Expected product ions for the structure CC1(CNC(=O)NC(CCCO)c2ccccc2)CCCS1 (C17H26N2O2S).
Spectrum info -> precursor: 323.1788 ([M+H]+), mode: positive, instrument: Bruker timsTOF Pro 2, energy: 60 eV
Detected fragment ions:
73.012 10
79.055 19
81.071 55
87.027 6
91.055 98
115.058 100
129.070 12
131.086 37
CCS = 176.7
